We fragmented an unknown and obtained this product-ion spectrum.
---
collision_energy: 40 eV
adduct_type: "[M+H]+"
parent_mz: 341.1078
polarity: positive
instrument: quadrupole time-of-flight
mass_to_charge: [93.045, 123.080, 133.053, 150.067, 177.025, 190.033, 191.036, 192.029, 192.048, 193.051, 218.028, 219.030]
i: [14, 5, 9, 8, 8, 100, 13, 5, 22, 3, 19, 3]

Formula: C17H16N4O2S
Smiles: COc1ccc(-c2ncc(C(=O)N(C)Cc3cnccn3)s2)cc1
